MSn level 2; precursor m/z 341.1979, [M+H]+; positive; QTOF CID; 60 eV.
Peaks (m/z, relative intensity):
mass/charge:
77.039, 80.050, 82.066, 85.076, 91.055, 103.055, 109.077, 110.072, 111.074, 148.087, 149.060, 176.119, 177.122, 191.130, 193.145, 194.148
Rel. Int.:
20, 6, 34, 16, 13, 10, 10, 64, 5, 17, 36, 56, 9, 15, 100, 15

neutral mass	340.1899
precursor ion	C19H25N4O2+
formula	C19H24N4O2
groups	amide; phenol; benzene ring; piperidine
smiles	CCc1ccc(O)c(C(=O)N2CCC(c3nnc4n3CCC4)CC2)c1
